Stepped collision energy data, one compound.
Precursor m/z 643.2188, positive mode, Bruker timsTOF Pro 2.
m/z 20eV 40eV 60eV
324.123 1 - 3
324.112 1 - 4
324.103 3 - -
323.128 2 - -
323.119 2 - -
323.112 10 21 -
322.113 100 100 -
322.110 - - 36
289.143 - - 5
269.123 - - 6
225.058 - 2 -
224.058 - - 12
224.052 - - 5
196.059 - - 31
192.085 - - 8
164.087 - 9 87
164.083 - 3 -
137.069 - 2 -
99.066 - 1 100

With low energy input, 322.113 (C14H17FN5OS+) is the prominent product ion; with high energy input, 99.066 (C3H7N4+) is.
adduct: [2M+H]+
fragments: 322.113 C14H17FN5OS+, 196.059 C10H11FNS+, 164.087 C10H11FN+, 99.066 C3H7N4+
formula: C14H16FN5OS
smiles: Cn1c(N)nnc1SC1CCCN(c2ccccc2F)C1=O
